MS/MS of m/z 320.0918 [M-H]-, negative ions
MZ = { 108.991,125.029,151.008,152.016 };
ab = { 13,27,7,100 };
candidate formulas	C14H15F4NO3 (+0.8 ppm), C9H13F2N7O4 (-2.0 ppm), C10H17FN5O4P (-3.6 ppm), C11H17ClFN5O3 (-4.1 ppm), C8H18ClF2N5O4 (-7.7 ppm); 61 CHNOPSFCl formulas within 10 ppm
formula	C14H15F4NO3
fragments	152.016 C7H3FNO2-; 125.029 C6H4FNO-; 108.991 C3F3O-
smiles	O=C(CC(F)(F)F)Nc1cc(F)ccc1OCC1CCCO1
instrument	Bruker timsTOF Pro 2
collision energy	40 eV
ccs	165.5
